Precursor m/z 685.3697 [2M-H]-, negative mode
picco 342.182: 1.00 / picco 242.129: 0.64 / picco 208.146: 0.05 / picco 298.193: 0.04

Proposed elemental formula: C19H25N3O3. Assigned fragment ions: 342.182 C19H24N3O3-, 242.129 C14H16N3O-, 208.146 C11H18N3O-. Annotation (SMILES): C(C)(C)(C)n1ncc(C(=O)N(C)Cc2ccc(C(=O)O)cc2)c1CC. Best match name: 4-{[1-(1-tert-butyl-5-ethyl-1H-pyrazol-4-yl)-N-methylformamido]methyl}benzoic acid. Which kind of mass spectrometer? Bruker timsTOF Pro 2. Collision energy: stepped 20/40/60 eV. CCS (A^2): 281.3.
